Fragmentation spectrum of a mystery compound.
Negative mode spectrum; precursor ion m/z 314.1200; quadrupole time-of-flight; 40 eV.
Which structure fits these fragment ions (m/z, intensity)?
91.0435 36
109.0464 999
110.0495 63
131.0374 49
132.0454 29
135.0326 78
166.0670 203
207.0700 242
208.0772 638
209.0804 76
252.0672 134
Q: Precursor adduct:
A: [M-H]-
Q: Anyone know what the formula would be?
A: C18H18FNO3
Q: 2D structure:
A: c1cc(C(=O)OC(C)C)ccc1NC(=O)Cc1ccccc1F
